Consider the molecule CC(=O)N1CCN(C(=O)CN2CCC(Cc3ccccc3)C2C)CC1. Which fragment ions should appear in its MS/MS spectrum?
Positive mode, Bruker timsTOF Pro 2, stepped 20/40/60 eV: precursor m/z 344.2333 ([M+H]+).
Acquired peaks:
m/e|rel. int.
91.055|34.0
117.070|8.9
131.086|32.6
188.144|97.6
344.234|100.0
